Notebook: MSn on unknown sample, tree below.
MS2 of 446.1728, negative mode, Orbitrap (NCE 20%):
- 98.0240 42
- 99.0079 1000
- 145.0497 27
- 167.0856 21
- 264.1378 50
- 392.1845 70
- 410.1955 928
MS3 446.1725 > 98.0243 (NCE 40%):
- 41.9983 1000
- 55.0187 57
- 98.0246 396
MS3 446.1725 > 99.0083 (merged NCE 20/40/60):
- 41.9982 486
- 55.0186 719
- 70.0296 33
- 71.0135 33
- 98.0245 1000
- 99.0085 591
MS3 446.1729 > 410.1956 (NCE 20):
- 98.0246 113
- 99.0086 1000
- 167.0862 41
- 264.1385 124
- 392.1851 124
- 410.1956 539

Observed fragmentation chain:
C24H29ClNO5- -(C20H25ClO3)-> C4H4NO2-
C24H29ClNO5- -(C20H26ClNO2)-> C4H3O3-
C24H29ClNO5- -(ClH)-> C24H28NO5-
1. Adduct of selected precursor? [M+Cl]-
2. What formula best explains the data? C24H29NO5
3. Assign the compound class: Benzenoids > Benzene and substituted derivatives > Biphenyls and derivatives
4. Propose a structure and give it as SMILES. c1cc(-c2ccccc2)ccc1CC(CC(C)C(=O)OCC)NC(=O)CCC(=O)O
5. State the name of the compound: Sacubitril
